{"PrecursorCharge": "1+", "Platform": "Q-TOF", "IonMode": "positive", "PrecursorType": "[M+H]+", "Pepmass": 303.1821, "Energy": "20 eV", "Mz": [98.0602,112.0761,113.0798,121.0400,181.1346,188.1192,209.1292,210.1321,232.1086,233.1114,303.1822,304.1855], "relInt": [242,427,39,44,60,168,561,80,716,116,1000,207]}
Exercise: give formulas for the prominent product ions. 232.1086 C12H14N3O2+, 209.1292 C11H17N2O2+, 188.1192 C11H14N3+, 112.0761 C6H10NO+, 98.0602 C5H8NO+. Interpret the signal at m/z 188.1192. C11H14N3+. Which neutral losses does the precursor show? C4H9N (pyrrolidine) to 232.1086. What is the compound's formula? C16H22N4O2. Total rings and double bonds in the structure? 8. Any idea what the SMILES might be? C1CC(C(=O)Nc2ccccn2)CCN1C(=O)N1CCCC1.
